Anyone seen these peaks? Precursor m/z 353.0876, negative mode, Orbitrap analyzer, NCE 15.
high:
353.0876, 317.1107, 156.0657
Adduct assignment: [M+Cl]-
Neutral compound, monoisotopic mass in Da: 318.1191
Top-ranked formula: C14H17F3N2O3
Functional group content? alcohol; urea; benzene ring; trifluoromethyl
Candidate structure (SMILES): c1(NC(=O)NCC2(O)CCOCC2)ccccc1C(F)(F)F
